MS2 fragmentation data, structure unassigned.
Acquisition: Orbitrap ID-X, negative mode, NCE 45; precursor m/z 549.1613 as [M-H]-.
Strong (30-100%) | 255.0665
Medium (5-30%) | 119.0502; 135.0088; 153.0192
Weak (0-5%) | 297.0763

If [M-H]- is correct, the neutral compound is 549.1613 + 1.0073 = 550.1686 Da.
Exam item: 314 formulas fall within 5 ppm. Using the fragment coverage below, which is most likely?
C26H30O13 -0.1 ppm, 100%
C22H26F4N4O8 -0.2 ppm, 100%
C20H23FN10O8 +0.3 ppm, 100%
Rather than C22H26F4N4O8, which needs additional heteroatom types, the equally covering C26H30O13 is selected (-0.1 ppm, RDBE 12).
Identify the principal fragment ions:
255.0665 C15H11O4-, loss of C11H18O9
153.0192 C7H5O4-, loss of C19H24O9
135.0088 C7H3O3-, loss of C19H26O10
119.0502 C8H7O-, loss of C18H22O12
npclassifier: Shikimates and Phenylpropanoids / Flavonoids
The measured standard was Liquiritin apioside (C26H30O13), SMILES O=C1CC(c2ccc(OC3OC(CO)C(O)C(O)C3OC3OCC(O)(CO)C3O)cc2)Oc2cc(O)ccc21.
